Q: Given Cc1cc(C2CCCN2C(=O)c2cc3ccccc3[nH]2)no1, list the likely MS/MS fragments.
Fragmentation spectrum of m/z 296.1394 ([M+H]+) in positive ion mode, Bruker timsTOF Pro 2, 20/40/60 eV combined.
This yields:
70.0661:7 89.0392:34 116.0501:25 137.0720:4 144.0450:100 153.1032:66 179.0821:19 213.1033:2 296.1404:7
